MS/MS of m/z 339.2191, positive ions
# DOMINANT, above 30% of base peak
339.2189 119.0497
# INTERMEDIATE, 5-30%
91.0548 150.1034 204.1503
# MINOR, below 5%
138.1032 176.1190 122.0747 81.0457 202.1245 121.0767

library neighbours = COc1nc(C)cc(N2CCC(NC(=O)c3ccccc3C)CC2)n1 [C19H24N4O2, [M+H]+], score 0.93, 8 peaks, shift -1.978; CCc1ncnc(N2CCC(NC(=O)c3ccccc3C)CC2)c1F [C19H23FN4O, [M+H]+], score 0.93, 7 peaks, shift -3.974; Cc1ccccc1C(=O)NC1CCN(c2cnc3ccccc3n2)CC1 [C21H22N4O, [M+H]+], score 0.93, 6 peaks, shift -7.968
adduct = [M+H]+
neutral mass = 338.2107
formula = C20H26N4O
fragments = 204.1503 C12H18N3+; 150.1034 C8H12N3+; 119.0497 C8H7O+; 91.0548 C7H7+
groups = amide, benzene ring, piperidine, pyrimidine
smiles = CC(C)c1nccc(N2CCC(NC(=O)c3ccccc3C)CC2)n1
instrument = Bruker timsTOF Pro 2
collision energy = stepped 20/40/60 eV
ccs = 191.0
